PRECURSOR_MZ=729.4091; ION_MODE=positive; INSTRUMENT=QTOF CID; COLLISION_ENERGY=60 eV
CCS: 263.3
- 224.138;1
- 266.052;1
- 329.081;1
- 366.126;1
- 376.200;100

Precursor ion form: [2M+Na]+. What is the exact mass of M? 353.2103. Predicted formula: C21H27N3O2. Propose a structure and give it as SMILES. O=C(C1CC=CCC1)N1CCN(CC(=O)N2CCc3ccccc32)CC1.
